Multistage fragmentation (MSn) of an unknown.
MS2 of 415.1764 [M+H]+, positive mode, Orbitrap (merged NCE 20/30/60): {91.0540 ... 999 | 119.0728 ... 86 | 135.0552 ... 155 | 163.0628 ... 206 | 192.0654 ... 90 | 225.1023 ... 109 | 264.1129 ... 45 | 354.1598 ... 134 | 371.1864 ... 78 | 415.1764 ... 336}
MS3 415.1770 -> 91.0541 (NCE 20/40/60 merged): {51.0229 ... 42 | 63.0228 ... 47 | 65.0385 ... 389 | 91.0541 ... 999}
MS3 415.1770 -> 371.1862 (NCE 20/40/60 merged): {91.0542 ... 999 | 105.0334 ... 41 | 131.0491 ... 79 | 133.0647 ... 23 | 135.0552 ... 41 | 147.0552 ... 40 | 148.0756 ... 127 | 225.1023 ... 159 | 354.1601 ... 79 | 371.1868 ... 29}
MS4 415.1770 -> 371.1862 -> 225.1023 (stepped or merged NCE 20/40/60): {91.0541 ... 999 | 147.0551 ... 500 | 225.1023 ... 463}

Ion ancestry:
C24H23N4O3+ -(C17H16N4O3)-> C7H7+
C24H23N4O3+ -(CO2)-> C23H23N4O+
Formula	C24H22N4O3
Smiles	CC(NC(=O)OCc1ccccc1)c1ccc(C(=O)Nc2ccnc3[nH]ccc23)cc1
